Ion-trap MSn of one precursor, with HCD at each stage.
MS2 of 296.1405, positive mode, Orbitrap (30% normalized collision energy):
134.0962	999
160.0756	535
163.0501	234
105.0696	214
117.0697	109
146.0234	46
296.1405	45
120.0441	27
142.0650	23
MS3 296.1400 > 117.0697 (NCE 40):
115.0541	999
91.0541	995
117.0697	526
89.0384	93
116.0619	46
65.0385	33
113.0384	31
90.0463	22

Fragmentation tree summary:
C17H18N3O2+ -(C8H9N3O2)-> C9H9+
Adduct	[M+H]+
Formula	C17H17N3O2
Smiles	NC(=O)c1ccc(NC(=O)N2CCc3ccccc3C2)cc1
